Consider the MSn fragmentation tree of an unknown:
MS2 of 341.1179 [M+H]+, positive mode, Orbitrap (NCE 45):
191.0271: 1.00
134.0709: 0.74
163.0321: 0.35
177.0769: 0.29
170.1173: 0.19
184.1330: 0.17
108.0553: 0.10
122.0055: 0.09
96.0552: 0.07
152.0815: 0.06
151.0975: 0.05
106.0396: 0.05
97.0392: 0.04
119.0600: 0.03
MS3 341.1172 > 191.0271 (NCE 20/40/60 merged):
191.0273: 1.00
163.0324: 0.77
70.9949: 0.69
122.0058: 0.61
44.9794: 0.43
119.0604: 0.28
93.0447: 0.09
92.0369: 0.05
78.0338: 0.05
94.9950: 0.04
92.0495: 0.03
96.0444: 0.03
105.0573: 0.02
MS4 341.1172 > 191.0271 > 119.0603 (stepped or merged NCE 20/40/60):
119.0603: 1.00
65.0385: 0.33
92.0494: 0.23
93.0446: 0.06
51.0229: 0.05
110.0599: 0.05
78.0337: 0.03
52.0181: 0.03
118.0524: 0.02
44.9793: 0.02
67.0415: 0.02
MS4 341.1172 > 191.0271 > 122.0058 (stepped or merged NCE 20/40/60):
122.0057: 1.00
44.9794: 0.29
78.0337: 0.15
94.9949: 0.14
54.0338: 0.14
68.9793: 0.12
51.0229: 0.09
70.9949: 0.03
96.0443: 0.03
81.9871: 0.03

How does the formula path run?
C16H17N6OS+ -(C7H10N4)-> C9H7N2OS+ -(C2OS)-> C7H7N2+
FORMULA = C16H16N6OS
SMILES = Cc1nc(-n2cccc2)sc1C(=O)N1CC(Nc2ncccn2)C1
